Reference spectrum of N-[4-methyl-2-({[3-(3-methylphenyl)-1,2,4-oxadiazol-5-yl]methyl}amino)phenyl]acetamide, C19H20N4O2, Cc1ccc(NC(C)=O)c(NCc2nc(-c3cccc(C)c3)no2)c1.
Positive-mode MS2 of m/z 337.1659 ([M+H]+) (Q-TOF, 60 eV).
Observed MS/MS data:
77.0387 3 C6H5+
79.0547 5 C6H7+
91.0546 23 C7H7+
93.0576 53
106.0654 12 C7H8N+
108.0812 100 C7H10N+
118.0654 7 C8H8N+
132.0813 2 C9H10N+
133.0767 9 C8H9N2+
135.0920 49 C8H11N2+
144.0686 3 C9H8N2+
145.0761 5 C9H9N2+
159.0923 20 C10H11N2+
Ion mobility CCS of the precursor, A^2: 178.7
